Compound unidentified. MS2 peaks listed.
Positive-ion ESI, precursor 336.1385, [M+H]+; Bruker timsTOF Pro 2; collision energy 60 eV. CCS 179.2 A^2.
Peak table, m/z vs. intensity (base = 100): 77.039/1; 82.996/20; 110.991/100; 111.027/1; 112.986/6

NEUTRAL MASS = 335.1304
PRECURSOR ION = C16H22N3O3S+
FRAGMENTS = 110.991 C5H3OS+, 82.996 C4H3S+
FORMULA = C16H21N3O3S
RDBE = 8
GROUPS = amide, thiophene
SMILES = CC(C)c1noc(C(NC(=O)c2ccsc2)C2CCOCC2)n1
